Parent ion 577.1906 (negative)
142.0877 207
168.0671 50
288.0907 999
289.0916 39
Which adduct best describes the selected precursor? [2M-H]-
What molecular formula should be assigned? C12H19NO5S
Enter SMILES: O=C(O)C(CNC(=O)C1CCCS1(=O)=O)CC1CC1
MS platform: Bruker timsTOF Pro 2
Energy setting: 40 eV
CCS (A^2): 231.3
